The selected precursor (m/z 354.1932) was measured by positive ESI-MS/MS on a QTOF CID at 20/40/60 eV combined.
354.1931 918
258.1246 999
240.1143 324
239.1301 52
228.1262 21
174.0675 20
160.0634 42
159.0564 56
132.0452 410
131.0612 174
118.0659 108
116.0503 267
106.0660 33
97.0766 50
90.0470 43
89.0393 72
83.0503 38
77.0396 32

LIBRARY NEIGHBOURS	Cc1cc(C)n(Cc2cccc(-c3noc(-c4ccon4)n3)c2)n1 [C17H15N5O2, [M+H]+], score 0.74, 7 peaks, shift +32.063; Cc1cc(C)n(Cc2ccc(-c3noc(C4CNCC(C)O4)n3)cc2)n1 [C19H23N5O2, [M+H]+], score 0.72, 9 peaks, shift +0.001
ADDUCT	[M+H]+
NEUTRAL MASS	353.1852
CANDIDATE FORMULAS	C11H25ClFN9O (+1.3 ppm), C19H23N5O2 (+2.1 ppm), C14H29FN3O4P (-5.8 ppm), C17H33Cl2NO2 (-8.2 ppm); 34 CHNOPSFCl formulas within 10 ppm
FORMULA	C19H23N5O2
FRAGMENTS	258.1246 C14H16N3O2+, 240.1143 C14H14N3O+, 159.0564 C9H7N2O+, 131.0612 C8H7N2+, 89.0393 C7H5+
SMILES	Cc1cc(C)n(Cc2ccc(-c3noc(C4OCCC4CN)n3)cc2)n1
